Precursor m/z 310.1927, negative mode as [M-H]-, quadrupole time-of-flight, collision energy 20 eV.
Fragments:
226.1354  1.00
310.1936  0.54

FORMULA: C19H25N3O
FRAGMENTS: 226.1354 C14H16N3-
SMILES: CC(C)CC(=O)N1CCCC(c2nc(-c3ccccc3)c[nH]2)C1
